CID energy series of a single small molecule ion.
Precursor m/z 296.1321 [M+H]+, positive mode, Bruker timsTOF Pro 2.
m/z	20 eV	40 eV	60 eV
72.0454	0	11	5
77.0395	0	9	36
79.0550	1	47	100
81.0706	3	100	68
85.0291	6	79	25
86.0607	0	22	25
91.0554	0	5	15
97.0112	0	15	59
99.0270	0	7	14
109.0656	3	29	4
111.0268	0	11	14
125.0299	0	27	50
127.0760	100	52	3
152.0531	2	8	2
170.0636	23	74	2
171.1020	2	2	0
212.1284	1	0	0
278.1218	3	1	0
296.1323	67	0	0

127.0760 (C7H11O2+) is most intense at low collision energy but is overtaken by 79.0550 (C6H7+) at high collision energy.
{"fragments": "170.0636 C8H12NOS+, 127.0760 C7H11O2+, 125.0299 C6H7NS+, 111.0268 C6H7S+, 109.0656 C7H9O+, 99.0270 C5H7S+, 97.0112 C5H5S+, 91.0554 C7H7+", "formula": "C15H21NO3S", "smiles": "O=C(CCC1CCCO1)N1CCOC(c2cccs2)C1"}
